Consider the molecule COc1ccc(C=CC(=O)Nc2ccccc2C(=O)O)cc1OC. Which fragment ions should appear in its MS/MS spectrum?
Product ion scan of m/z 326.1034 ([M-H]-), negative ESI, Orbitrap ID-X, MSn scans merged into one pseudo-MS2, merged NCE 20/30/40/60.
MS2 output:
mz: [326.102, 282.113, 266.081, 254.118, 251.058, 238.086, 223.063, 194.060, 144.045, 133.029, 116.050, 41.998]
intensity: [43, 50, 65, 5, 100, 19, 53, 6, 58, 6, 12, 7]
annotation: ["C18H16NO5-", "C17H16NO3-", "C16H12NO3-", "C16H16NO2-", "C15H9NO3-", "C15H12NO2-", null, null, "C9H6NO-", "C8H5O2-", "C8H6N-", "CNO-"]
